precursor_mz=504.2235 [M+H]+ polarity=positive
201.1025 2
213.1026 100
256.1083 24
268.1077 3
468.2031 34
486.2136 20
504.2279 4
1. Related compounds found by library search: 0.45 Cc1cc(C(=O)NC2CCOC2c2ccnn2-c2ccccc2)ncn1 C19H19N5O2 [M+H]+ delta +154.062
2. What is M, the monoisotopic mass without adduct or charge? 503.2169
3. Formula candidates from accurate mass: C27H29N5O5 (-1.3 ppm), C22H29F4N5O4 (+1.3 ppm), C26H33NO9 (+1.4 ppm), C20H34N5O8P (+3.4 ppm); 127 CHNOPSFCl formulas within 5 ppm
4. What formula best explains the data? C27H29N5O5
5. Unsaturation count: 16
6. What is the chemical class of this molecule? Benzodiazines
7. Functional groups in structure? lactam, alcohol, secondary amine, benzene ring, pyrimidine
8. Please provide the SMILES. CC(C)C1(O)NC(=O)C(CC2(O)c3ccccc3N3C(=O)C(C)(C)NC32)n2c1nc1ccccc1c2=O
9. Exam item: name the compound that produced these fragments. Scequinadoline I
10. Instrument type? Orbitrap ID-X
11. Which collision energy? NCE 15%
